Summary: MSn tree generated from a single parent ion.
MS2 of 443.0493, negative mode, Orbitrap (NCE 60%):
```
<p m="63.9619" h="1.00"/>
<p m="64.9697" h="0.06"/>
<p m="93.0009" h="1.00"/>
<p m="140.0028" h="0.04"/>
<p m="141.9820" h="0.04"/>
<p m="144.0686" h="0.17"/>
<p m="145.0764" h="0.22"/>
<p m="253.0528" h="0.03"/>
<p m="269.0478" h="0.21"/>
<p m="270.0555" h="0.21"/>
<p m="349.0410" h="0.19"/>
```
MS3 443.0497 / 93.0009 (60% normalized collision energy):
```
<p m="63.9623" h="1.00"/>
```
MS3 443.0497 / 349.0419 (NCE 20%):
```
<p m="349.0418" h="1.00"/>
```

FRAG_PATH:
C18H20ClN2O5S2-, minus C16H15ClN2O3S gives C2H5O2S-
C18H20ClN2O5S2-, minus C2H6O2S gives C16H14ClN2O3S-
What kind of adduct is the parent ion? [M-H]-
Which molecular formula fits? C18H21ClN2O5S2
Deduced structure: O=S(=O)(CC)N1CCCc2cc(NS(=O)(=O)c3cc(Cl)ccc3OC)ccc21
